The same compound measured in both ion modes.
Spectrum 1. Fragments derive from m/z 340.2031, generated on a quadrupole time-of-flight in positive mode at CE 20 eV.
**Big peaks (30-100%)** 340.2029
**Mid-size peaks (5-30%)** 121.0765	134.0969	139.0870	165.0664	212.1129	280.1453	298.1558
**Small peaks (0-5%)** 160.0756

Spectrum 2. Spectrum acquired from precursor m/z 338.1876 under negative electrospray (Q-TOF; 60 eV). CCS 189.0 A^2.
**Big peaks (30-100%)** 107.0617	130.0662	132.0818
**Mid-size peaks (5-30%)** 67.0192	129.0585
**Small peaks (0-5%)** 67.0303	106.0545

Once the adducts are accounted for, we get 339.1958 from 340.2031 as [M+H]+, 339.1949 from 338.1876 as [M-H]-.
Which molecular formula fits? C20H25N3O2. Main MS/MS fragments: from the [M-H]- precursor, 132.0818 C9H10N-, 130.0662 C9H8N-, 129.0585 C9H7N-, 107.0617 C6H7N2-, 67.0192 C4H3O-. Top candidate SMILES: CC(C)n1nccc1C1OCCC1C(=O)Nc1ccc2c(c1)CCC2.
